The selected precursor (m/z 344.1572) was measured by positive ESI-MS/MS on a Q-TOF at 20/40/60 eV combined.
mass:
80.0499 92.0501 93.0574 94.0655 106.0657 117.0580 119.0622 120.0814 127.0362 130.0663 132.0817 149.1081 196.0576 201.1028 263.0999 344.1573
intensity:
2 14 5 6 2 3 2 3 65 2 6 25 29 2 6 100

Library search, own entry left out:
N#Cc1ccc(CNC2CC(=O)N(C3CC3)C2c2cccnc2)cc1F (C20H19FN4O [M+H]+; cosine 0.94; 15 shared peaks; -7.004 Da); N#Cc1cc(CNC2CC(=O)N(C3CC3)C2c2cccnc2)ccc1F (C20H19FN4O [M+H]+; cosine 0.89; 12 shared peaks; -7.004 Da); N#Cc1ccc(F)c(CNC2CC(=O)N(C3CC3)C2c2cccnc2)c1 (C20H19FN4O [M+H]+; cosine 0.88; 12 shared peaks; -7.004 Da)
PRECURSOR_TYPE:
[M+H]+
Possible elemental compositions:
C19H19F2N3O (+0.9 ppm), C21H23ClFN (-1.1 ppm), C13H29NO5S2 (+3.5 ppm), C13H30ClN3OS2 (-5.7 ppm), C13H22ClN7O2 (-7.1 ppm); 50 CHNOPSFCl formulas within 10 ppm
State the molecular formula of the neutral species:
C19H19F2N3O
Deduced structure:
O=C1CC(NCc2cccc(F)c2F)C(c2cccnc2)N1C1CC1
Identify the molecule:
(4R,5S)-1-cyclopropyl-4-{[(2,3-difluorophenyl)methyl]amino}-5-(pyridin-3-yl)pyrrolidin-2-one
